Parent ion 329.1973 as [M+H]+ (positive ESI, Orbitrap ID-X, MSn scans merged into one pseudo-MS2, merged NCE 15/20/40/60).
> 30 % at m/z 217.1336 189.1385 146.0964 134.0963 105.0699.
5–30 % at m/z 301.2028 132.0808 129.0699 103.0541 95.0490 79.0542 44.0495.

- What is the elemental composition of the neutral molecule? C18H24N4O2
- Give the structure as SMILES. CC(C)c1noc(CN2CCCNC(=O)C2Cc2ccccc2)n1
